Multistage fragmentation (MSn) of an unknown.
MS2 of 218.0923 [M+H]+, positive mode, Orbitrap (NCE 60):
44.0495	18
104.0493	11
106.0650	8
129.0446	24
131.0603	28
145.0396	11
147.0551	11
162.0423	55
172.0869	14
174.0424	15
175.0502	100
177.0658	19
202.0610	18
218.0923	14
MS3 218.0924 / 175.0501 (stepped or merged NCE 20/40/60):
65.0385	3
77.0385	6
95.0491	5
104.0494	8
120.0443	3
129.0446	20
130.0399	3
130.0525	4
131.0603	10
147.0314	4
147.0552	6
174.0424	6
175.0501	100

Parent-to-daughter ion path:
C11H12N3O2+, minus C2H5N gives C9H7N2O2+
Provide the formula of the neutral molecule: C11H11N3O2. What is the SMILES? CN(C)c1ncnc2cc(C(=O)O)ccc12. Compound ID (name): 4-(dimethylamino)quinazoline-7-carboxylic acid.
